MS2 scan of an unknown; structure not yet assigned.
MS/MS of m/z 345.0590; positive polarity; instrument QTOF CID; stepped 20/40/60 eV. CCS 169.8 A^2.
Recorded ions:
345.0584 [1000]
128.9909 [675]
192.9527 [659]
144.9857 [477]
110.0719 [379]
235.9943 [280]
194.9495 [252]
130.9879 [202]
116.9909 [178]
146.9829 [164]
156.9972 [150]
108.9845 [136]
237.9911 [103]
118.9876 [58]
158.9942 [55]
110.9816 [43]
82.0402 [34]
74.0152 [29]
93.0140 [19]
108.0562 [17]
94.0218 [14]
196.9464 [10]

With [M+H]+ as the ion type, we get M = 345.0590 - 1.0073 = 344.0517.
How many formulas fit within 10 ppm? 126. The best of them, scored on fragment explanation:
C14H18ClN2O2PS +0.6 ppm, 91%
C8H11F3N6O4S +0.8 ppm, 91%
C13H14ClFN4O2S +2.1 ppm, 94%
C11H13FN6O2S2 -2.4 ppm, 94%
C12H14FN4O3PS +2.6 ppm, 94%
Coverage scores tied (C13H14ClFN4O2S, C11H13FN6O2S2); formula set to C13H14ClFN4O2S (+2.1 ppm, RDBE 8).
My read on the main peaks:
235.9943 C8H8ClFNO2S+, loss of C5H7N3
192.9527 C6H3ClFO2S+, loss of C7H12N4
128.9909 C6H3ClF+, loss of C7H12N4O2S
82.0402 C3H4N3+, loss of C10H11ClFNO2S
Each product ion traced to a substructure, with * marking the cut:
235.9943 *CCNS(=O)(=O)c1c(F)cccc1Cl
192.9527 *S(=O)(=O)c1c(F)cccc1Cl
128.9909 *c1c(F)cccc1Cl
82.0402 *Cn1cnnc1*
The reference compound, O=S(=O)(NCCn1cnnc1C1CC1)c1c(F)cccc1Cl, has the formula C13H14ClFN4O2S.
